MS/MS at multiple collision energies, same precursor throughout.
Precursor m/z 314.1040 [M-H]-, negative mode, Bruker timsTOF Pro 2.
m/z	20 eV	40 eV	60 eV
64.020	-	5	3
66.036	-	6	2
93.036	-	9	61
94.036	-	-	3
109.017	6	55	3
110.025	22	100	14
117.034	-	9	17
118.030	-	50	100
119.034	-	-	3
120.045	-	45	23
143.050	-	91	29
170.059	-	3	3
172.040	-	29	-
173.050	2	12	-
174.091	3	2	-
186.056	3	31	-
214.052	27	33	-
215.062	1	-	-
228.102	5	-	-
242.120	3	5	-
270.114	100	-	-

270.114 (C16H16NO3-) is most intense at low collision energy but is overtaken by 118.030 (C7H4NO-) at high collision energy.
fragments: 270.114 C16H16NO3-, 214.052 C12H8NO3-, 186.056 C11H8NO2-, 173.050 C10H7NO2-, 172.040 C10H6NO2-, 143.050 C10H7O-, 120.045 C7H6NO-, 118.030 C7H4NO-
formula: C17H17NO5
smiles: CC1(C)CC(NC(=O)c2ccc(C(=O)O)o2)c2ccccc2O1
